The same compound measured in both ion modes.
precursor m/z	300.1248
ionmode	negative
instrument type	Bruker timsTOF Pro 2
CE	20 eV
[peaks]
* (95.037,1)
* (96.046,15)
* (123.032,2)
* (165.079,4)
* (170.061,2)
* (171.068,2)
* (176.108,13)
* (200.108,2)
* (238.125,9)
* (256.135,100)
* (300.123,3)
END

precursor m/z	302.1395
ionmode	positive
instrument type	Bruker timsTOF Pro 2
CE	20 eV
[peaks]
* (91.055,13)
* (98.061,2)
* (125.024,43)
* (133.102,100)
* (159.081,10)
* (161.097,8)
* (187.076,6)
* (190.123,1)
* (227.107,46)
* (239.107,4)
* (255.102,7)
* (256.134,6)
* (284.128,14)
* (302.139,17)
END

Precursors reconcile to 301.1321 from 300.1248 as [M-H]-; 301.1322 from 302.1395 as [M+H]+.
Formula	C17H19NO4
Fragments	from the [M-H]- precursor, 256.135 C16H18NO2-; 238.125 C16H16NO-; 176.108 C11H14NO-; 165.079 C9H11NO2-; 96.046 C5H6NO-
Smiles	CC(C)(Cc1ccccc1)C(=O)NCc1ccc(C(=O)O)o1
Name	5-[(2-benzyl-2-methylpropanamido)methyl]furan-2-carboxylic acid
